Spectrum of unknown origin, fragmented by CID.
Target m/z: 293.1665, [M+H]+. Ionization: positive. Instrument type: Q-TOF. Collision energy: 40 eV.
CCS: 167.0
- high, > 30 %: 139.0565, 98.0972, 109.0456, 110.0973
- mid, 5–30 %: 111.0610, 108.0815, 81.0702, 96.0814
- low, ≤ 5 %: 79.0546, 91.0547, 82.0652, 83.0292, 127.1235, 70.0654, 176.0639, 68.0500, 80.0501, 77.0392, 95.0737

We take [M+H]+, so the intact neutral weighs 293.1665 - 1.0073 = 292.1592 Da.
Taking C16H21FN2O2 from the 14 candidates at 10 ppm (+1.8 ppm error, RDBE 7).
Subformula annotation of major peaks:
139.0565 C8H8FO+, loss of C8H14N2O
111.0610 C7H8F+, loss of C9H14N2O2
110.0973 C7H12N+, loss of C9H10FNO2
109.0456 C7H6F+, loss of C9H16N2O2; fluorobenzyl
98.0972 C6H12N+, loss of C10H10FNO2
96.0814 C6H10N+, loss of C10H12FNO2
91.0547 C7H7+, loss of C9H15FN2O2; benzyl/tropylium
81.0702 C6H9+, loss of C10H13FN2O2
79.0546 C6H7+, loss of C10H15FN2O2
Portions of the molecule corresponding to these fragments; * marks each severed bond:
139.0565 *Cc1cc(F)ccc1OC
111.0610 *Cc1cc(F)ccc1*
110.0973 *C1(C2CCNC2)CC1
109.0456 *Cc1cc(F)ccc1*
The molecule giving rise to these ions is COc1ccc(F)cc1CC(=O)NC1(C2CCNC2)CC1 (C16H21FN2O2).
No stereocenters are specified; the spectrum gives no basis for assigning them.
